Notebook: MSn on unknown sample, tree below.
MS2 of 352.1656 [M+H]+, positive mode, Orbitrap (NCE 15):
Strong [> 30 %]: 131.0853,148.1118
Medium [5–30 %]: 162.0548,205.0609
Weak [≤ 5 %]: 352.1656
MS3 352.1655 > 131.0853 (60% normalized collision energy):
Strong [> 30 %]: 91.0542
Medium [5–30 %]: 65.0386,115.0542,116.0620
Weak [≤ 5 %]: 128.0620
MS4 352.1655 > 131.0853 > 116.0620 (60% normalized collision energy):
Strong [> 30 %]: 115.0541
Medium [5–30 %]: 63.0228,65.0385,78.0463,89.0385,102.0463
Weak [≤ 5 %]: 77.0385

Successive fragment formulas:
C20H22N3O3+ -(C10H11N3O3)-> C10H11+ -(CH3)-> C9H8+
FORMULA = C20H21N3O3
SMILES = c1(=O)oc2ccc(CNC(=O)NCC3CC3c3ccccc3)cc2n1C
